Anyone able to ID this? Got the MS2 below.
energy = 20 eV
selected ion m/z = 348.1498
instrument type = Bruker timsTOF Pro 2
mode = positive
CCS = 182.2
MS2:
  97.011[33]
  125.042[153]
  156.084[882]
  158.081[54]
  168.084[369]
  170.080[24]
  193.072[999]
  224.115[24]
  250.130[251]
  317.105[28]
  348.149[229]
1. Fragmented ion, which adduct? [M+H]+
2. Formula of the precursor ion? C16H22N5O2S+
3. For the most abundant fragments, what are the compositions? 250.130 C11H16N5O2+, 193.072 C8H9N4O2+, 168.084 C9H14NS+, 156.084 C8H14NS+, 125.042 C7H9S+, 97.011 C5H5S+
4. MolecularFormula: C16H21N5O2S
5. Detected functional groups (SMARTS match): tertiary amine; thiophene; imidazole; pyrimidine
6. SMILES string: CC(Cc1ccsc1)N(C)Cc1nc2c(=O)n(C)c(=O)n(C)c2[nH]1
